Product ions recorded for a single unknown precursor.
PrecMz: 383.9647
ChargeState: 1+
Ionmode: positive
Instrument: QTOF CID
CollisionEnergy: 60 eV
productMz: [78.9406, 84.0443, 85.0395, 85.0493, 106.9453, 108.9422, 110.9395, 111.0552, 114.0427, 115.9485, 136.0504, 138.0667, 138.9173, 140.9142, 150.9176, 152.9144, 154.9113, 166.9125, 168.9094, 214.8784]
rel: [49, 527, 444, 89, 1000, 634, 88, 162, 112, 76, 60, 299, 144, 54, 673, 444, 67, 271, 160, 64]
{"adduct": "[M+H]+", "neutral_mass": "382.9568", "precursor_ion": "C11H12Cl2N3O4S2+", "formula": "C11H11Cl2N3O4S2", "rdbe": "7", "groups": "sulfonamide; morpholine; thiophene; aryl chloride", "smiles": "Cc1nnc(C2CN(S(=O)(=O)c3cc(Cl)sc3Cl)CCO2)o1"}
